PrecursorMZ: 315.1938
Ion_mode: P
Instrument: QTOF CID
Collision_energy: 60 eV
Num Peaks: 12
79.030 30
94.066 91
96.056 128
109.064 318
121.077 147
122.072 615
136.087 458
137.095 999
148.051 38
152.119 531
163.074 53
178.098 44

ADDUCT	[M+H]+
PRECURSOR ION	C16H23N6O+
FORMULA	C16H22N6O
RDBE	9
GROUPS	urea; pyrazole
NAME	1-(6-tert-butylpyridazin-3-yl)-3-(4,5,6,7-tetrahydro-1H-indazol-5-yl)urea
SMILES	CC(C)(C)c1ccc(NC(=O)NC2CCc3[nH]ncc3C2)nn1
